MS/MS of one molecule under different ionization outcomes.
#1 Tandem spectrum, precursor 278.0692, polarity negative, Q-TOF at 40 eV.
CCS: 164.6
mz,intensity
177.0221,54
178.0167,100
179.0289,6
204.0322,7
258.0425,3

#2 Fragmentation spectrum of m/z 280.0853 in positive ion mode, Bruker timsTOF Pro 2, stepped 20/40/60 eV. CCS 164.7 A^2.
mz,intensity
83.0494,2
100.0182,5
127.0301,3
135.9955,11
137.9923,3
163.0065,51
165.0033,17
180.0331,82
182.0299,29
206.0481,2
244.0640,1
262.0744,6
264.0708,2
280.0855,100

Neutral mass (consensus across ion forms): 279.0765 from 278.0692 as [M-H]-, 279.0780 from 280.0853 as [M+H]+
{"formula": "C13H14ClN3O2", "fragments": "from the [M-H]- precursor, 204.0322 C10H7ClN3-, 178.0167 C8H5ClN3-, 177.0221 C9H6ClN2-", "smiles": "OC1CC(Nc2ccc3cc(Cl)cnc3n2)CC1O"}
